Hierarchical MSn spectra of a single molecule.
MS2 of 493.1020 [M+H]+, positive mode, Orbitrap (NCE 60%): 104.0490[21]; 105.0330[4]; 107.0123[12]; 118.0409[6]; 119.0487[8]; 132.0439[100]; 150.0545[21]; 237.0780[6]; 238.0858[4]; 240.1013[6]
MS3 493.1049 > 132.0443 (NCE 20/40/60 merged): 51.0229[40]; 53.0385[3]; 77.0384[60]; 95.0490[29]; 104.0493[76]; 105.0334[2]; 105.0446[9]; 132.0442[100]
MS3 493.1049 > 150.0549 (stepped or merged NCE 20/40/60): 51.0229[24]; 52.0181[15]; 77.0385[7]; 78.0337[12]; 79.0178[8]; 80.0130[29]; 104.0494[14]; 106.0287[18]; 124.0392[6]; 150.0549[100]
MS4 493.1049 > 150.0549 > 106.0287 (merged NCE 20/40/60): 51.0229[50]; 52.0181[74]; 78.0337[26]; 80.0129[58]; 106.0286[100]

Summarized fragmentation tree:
C23H20F3N2O5S+ -(C15H14F3NO4S)-> C8H6NO+
C23H20F3N2O5S+ -(C15H12F3NO3S)-> C8H8NO2+ -(C2H4O)-> C6H4NO+
FORMULA: C23H19F3N2O5S
SMILES: O=C(Nc1ccc2c(c1)OCCO2)c1ccc(CNS(=O)(=O)c2cccc(C(F)(F)F)c2)cc1
